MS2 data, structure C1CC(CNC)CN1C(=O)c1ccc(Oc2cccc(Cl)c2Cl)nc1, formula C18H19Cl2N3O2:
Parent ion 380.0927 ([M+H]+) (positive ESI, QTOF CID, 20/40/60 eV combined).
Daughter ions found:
strong (>30%): 265.978 [C12H6Cl2NO2+] 380.093 [C18H20Cl2N3O2+] 203.014
medium (5-30%): 237.983 [C11H6Cl2NO+] 171.972
weak (<5%): 175.019
